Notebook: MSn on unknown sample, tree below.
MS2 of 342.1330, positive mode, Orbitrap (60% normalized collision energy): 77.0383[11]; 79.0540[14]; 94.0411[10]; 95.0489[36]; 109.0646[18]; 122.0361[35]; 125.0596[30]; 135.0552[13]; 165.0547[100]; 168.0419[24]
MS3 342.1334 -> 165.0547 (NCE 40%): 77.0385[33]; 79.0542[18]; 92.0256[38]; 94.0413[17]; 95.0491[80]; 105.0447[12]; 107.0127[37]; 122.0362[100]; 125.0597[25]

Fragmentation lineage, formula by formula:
C19H20NO5+ -(C10H11NO2)-> C9H9O3+
- Adduct: [M+H]+
- State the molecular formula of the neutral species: C19H19NO5
- Suggested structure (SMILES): C1c2cccc(C(=O)O)c2CCN1C(=O)c1cc(OC)ccc1OC
